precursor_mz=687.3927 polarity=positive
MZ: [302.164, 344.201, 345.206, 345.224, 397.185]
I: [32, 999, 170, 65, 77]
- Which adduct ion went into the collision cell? [2M+H]+
- Formula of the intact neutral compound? C16H29N3O3S
- Which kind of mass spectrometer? Bruker timsTOF Pro 2
- CE: 20 eV
- CCS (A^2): 269.5
